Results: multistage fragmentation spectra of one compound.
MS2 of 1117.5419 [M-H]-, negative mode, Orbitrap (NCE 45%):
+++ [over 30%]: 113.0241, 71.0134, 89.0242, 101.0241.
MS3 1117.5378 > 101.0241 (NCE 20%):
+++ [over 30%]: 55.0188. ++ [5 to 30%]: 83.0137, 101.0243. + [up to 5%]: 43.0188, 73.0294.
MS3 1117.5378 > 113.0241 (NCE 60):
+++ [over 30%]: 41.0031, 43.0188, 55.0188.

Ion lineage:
C54H85O24- -(C50H80O21)-> C4H5O3-
C54H85O24- -(C49H80O21)-> C5H5O3-
{"formula": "C54H86O24", "class": "Prenol lipids / Terpene glycosides", "smiles": "CC1(C)CCC2(C(=O)OC3OC(CO)C(O)C(O)C3O)CCC3(C)C(=CCC4C5(C)CCC(OC6OC(C(=O)O)C(OC7OC(CO)C(O)C(O)C7O)C(OC7OC(CO)C(O)C(O)C7O)C6O)C(C)(C)C5CCC43C)C2C1"}
